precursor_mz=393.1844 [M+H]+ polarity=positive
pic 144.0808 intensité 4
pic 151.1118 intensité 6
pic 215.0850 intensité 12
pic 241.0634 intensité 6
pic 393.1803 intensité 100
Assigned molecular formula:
C20H28N2O4S
Proposed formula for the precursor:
C20H29N2O4S+
Determine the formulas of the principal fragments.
241.0634 C10H13N2O3S+; 215.0850 C9H15N2O2S+; 151.1118 C10H15O+
Which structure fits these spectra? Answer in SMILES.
Cc1ccc(S(=O)(=O)N(C)C)cc1NC(=O)C12CCC(C)(C(=O)C1)C2(C)C
Name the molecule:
N-{5-[(dimethylamino)sulfonyl]-2-methylphenyl}-4,7,7-trimethyl-3-oxobicyclo[2.2.1]heptane-1-carboxamide
Instrument:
Orbitrap ID-X
Which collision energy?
NCE 20
